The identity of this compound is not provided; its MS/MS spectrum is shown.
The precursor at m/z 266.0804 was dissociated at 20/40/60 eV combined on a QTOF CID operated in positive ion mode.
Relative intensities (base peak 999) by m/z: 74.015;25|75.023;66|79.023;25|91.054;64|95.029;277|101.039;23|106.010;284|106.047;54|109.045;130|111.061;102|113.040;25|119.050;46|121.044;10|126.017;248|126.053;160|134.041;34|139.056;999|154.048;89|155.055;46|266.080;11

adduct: [M+H]+
precursor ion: C11H12F4NO2+
formula: C11H11F4NO2
rdbe: 5
groups: amide, benzene ring, trifluoromethyl, aryl fluoride
smiles: CC(Oc1cccc(F)c1)C(=O)NCC(F)(F)F
